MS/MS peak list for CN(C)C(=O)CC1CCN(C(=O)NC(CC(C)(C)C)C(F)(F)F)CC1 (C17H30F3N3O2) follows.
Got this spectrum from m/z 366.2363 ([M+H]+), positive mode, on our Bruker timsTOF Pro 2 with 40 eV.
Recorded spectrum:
                  MZ    RelativeIntensity           annotation
            197.1293                  100          C10H17N2O2+
            154.1235                   71             C9H16NO+
             72.0455                   31              C3H6NO+
            126.0921                   20             C7H12NO+
            152.0714                    8            C8H10NO2+
             82.0660                    8               C5H8N+
            180.1026                    4           C10H14NO2+
            124.0763                    3
            168.1027                    3            C9H14NO2+
            109.0653                    3               C7H9O+
